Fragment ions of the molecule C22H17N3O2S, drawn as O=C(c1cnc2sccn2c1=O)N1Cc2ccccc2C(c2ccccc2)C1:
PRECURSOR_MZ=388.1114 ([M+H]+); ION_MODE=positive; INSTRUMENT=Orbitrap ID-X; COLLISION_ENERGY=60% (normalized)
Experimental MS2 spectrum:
111.0010 (0.38)
129.0115 (1.00)
178.9908 (0.47)
